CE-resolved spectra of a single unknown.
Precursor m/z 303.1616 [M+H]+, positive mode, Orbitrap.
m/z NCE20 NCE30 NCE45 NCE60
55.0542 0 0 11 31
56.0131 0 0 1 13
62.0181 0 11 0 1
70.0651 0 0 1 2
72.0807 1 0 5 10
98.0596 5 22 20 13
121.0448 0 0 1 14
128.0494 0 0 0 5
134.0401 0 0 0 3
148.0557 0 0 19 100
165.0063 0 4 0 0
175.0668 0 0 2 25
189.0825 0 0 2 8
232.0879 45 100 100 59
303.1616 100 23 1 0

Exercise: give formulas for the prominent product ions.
232.0879 C12H11FN3O+, 175.0668 C10H8FN2+, 98.0596 C5H8NO+, 72.0807 C4H10N+, 56.0131 C2H2NO+, 55.0542 C4H7+
Give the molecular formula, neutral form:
C16H19FN4O
What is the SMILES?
Cc1nccn1-c1ccc(F)cc1CNC(=O)N1CCCC1
